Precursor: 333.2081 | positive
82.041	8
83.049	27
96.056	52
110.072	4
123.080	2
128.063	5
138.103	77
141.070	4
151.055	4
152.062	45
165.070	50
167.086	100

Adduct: [M+H]+
Candidate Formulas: C21H24N4 (+2.2 ppm), C20H29ClN2 (-3.3 ppm), C17H30ClFN2O (-6.8 ppm); 24 CHNOPSFCl formulas within 10 ppm
Formula: C21H24N4
Rdbe: 12
Groups: secondary amine, benzene ring
Smiles: c12nnc(CNCc3ccc(-c4ccccc4)cc3)n1CCCCC2
Instrument: Bruker timsTOF Pro 2
Collision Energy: 60 eV
Ccs: 179.0
